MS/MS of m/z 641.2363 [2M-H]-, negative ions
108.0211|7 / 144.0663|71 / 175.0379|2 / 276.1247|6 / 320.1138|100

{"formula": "C16H19NO6", "fragments": "320.1138 C16H18NO6-, 276.1247 C15H18NO4-, 144.0663 C6H10NO3-, 108.0211 C6H4O2-", "rdbe": "8", "groups": "carboxylic acid; amide; benzene ring; morpholine", "smiles": "CC1Oc2ccccc2OC1C(=O)N1CCOCC1CC(=O)O", "instrument": "Bruker timsTOF Pro 2", "collision_energy": "stepped 20/40/60 eV", "ccs": "235.5"}
